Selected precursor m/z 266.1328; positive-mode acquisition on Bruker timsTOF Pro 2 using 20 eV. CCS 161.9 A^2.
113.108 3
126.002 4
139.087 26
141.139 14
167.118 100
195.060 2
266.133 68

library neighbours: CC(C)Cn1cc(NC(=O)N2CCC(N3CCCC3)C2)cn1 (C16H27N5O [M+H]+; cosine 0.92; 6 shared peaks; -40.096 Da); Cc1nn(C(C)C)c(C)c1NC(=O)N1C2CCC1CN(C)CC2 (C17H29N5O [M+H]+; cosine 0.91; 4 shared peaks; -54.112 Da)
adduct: [M+H]+
neutral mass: 265.1249
formula: C13H19N3OS
fragments: 167.118 C9H15N2O+; 141.139 C8H17N2+; 139.087 C7H11N2O+; 126.002 C5H4NOS+
smiles: O=C(Nc1ccsc1)N1CCC(N2CCCC2)C1
